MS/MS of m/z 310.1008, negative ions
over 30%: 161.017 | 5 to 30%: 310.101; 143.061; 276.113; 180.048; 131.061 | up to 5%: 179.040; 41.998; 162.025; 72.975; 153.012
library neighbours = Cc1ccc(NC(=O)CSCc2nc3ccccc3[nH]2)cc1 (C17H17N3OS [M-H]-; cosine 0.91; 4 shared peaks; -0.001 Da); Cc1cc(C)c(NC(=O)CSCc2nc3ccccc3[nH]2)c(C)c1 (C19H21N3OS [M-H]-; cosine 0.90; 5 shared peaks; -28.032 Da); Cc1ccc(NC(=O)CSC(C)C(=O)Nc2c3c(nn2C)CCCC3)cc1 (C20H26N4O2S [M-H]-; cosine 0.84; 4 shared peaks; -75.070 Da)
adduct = [M-H]-
candidate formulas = C19H18ClNO (+1.2 ppm), C9H21N5O3S2 (-1.6 ppm), C9H16ClF2N7O (+2.5 ppm), C17H14FN3O2 (+3.4 ppm), C17H17N3OS (-3.7 ppm); 22 CHNOPSFCl formulas within 5 ppm
formula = C17H17N3OS
smiles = O=C(CSCc1nc2ccccc2[nH]1)NCc1ccccc1
instrument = Orbitrap ID-X
collision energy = merged NCE 20/30/60
